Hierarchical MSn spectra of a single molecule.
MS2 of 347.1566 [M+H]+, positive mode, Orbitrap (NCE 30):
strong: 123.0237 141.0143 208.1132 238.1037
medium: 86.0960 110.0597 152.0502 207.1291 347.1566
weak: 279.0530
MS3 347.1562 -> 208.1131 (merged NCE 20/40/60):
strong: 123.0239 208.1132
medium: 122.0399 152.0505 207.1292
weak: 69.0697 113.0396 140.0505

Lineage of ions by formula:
C19H21F2N2O2+ -(C7H6FNO)-> C12H15FNO+
Which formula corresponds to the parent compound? C19H20F2N2O2
Elucidated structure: c1(F)ccccc1C(=O)NCC(C)(C)CNC(=O)c1ccccc1F
